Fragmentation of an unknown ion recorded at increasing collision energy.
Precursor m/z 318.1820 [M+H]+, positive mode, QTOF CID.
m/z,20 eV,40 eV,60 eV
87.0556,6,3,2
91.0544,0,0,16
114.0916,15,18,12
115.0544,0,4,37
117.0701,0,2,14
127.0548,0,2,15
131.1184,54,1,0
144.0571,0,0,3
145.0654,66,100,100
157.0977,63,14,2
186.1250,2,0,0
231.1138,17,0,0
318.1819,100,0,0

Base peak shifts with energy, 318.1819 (C17H24N3O3+) first, then 145.0654 (C10H9O+) at the top of the ramp.
List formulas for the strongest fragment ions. 231.1138 C13H15N2O2+; 157.0977 C7H13N2O2+; 145.0654 C10H9O+; 131.1184 C6H15N2O+; 127.0548 C10H7+; 117.0701 C9H9+; 115.0544 C9H7+; 114.0916 C6H12NO+. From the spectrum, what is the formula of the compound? C17H23N3O3. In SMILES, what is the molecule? Cc1c(CNC(=O)NCCN2CCOCC2)oc2ccccc12.
